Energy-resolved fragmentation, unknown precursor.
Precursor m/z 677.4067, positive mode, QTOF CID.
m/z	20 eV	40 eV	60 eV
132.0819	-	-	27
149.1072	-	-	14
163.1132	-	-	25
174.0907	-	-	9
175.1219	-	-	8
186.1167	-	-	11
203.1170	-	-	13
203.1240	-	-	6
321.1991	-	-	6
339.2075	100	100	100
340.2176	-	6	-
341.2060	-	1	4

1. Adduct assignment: [2M+H]+
2. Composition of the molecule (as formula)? C21H26N2O2
3. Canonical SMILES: CC(Oc1cccc(C(C)C)c1)C(=O)Nc1cccc2c1CNCC2
